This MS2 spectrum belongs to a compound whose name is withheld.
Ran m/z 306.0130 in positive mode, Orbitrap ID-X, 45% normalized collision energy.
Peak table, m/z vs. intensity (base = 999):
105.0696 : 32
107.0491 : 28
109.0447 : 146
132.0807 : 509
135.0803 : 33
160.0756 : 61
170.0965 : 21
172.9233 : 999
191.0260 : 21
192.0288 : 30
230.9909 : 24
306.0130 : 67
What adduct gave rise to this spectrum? [M+H]+
Which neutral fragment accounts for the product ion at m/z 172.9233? C9H11N
What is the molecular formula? C14H12BrNO2
Candidate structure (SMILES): O=C(Nc1ccc2c(c1)CCC2)c1ccc(Br)o1
Molecule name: 5-bromo-N-(2,3-dihydro-1H-inden-5-yl)-2-furamide
